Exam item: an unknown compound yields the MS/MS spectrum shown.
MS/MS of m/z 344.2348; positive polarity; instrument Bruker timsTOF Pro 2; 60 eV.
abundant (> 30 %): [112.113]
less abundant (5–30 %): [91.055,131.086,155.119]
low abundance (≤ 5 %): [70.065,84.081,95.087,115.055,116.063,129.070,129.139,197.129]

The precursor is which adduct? [M+H]+
What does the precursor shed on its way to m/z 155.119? C12H15NO
Which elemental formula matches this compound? C20H29N3O2
What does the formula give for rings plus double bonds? 8
Groups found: amide; urea; benzene ring; piperidine
Proposed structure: c1cccc2c1CC(C)(NC(=O)NCCC1CCN(C(C)=O)CC1)C2
